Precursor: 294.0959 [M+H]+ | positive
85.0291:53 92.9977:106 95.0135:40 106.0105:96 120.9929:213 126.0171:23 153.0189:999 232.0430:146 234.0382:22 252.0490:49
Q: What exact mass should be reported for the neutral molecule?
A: 293.0875
Q: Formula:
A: C12H14F3NO4
Q: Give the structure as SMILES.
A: COC(=O)c1coc(C(=O)N(CC(F)(F)F)C(C)C)c1
Q: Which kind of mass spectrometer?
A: Bruker timsTOF Pro 2
Q: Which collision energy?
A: 40 eV
